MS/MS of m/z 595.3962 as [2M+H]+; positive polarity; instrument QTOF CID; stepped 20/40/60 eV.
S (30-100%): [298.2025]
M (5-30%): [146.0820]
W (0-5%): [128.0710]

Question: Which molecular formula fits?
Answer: C16H27NO4
Question: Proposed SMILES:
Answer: CC1(C)CCC(CC(=O)N2CCC(O)(C(=O)O)CC2)CC1
